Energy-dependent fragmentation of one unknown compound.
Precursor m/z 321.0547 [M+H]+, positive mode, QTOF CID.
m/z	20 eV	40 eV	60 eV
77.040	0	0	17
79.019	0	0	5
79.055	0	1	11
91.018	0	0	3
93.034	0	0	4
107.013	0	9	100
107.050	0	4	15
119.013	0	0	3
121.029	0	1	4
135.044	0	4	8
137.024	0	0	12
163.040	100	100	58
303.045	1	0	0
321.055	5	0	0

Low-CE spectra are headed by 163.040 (C9H7O3+); high-CE spectra are headed by 107.013 (C6H3O2+).
Fragment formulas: 163.040 C9H7O3+, 137.024 C7H5O3+, 107.050 C7H7O+, 107.013 C6H3O2+, 79.055 C6H7+, 77.040 C6H5+. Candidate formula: C14H12N2O5S. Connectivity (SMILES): O=C(O)c1csc(CNC(=O)c2cccc3c2OCCO3)n1.
